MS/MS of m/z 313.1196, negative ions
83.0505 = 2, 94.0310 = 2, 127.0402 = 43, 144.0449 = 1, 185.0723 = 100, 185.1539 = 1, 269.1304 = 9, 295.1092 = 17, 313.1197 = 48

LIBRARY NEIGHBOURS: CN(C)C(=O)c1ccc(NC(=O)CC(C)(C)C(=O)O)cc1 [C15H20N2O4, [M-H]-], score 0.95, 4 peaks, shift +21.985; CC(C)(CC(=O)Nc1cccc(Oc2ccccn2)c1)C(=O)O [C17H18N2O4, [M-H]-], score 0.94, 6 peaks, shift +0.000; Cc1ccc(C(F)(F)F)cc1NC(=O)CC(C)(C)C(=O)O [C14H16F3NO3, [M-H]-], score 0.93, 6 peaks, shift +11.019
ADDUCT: [M-H]-
NEUTRAL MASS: 314.1267
FORMULA: C17H18N2O4
SMILES: CC(C)(CC(=O)Nc1cccc(Oc2ccncc2)c1)C(=O)O
INSTRUMENT: Bruker timsTOF Pro 2
COLLISION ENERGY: 20 eV
CCS: 181.2
